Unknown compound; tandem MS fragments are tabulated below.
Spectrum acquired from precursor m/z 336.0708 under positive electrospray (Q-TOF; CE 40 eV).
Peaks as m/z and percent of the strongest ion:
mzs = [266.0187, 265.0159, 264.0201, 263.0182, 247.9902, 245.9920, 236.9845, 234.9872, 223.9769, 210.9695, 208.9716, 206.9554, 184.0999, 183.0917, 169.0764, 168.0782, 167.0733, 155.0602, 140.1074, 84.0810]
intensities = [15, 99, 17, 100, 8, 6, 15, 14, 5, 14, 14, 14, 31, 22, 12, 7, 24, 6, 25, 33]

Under [M+H]+, neutral M equals 336.0708 - 1.0073 = 335.0635 Da.
Elemental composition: C15H18BrN3O, +0.6 ppm, RDBE 8.
Fragment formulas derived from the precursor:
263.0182 C12H12BrN2+, loss of C3H7NO
206.9554 C8H4BrN2+, loss of C7H15NO
184.0999 C12H12N2+, loss of C3H7BrNO
183.0917 C12H11N2+, loss of C3H8BrNO
167.0733 C12H9N+, loss of C3H10BrN2O
140.1074 C8H14NO+, loss of C7H5BrN2
84.0810 C5H10N+, loss of C10H9BrN2O; tetrahydropyridinium (piperidine type)
Pieces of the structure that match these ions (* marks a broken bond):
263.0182 *C1CCCN(c2ccc(Br)cc2C#N)C1
184.0999 *c1ccc(N2CCCC(*)C2)c(C#N)c1
183.0917 *c1ccc(N2CCCC(*)C2)c(C#N)c1
140.1074 *CCCC(C*)NC(=O)CC
Conclusion: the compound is CCC(=O)NC1CCCN(c2ccc(Br)cc2C#N)C1, formula C15H18BrN3O.
Stereochemistry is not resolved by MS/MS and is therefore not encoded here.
